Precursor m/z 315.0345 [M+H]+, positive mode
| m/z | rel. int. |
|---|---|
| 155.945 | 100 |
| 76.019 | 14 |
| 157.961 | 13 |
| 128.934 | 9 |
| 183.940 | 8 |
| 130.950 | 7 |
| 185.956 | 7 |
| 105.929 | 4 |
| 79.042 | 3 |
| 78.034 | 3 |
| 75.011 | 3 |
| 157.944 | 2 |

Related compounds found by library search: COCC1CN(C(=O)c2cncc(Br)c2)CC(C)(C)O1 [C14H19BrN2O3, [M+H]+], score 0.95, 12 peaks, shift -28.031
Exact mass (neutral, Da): 314.0266
Top-ranked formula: C12H15BrN2O3
Assign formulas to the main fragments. 157.961 C5H5BrN+; 155.945 C5H3BrN+; 76.019 C5H2N+
Functional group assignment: amide; alcohol; methoxy; pyridine; pyrrolidine; aryl bromide
Candidate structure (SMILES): O=C(c1cncc(Br)c1)N1CC(OC)CC1CO
Compound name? [(2S,4S)-1-(5-bromopyridine-3-carbonyl)-4-methoxypyrrolidin-2-yl]methanol
Which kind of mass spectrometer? Bruker timsTOF Pro 2
CE: 60 eV
CCS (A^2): 164.1
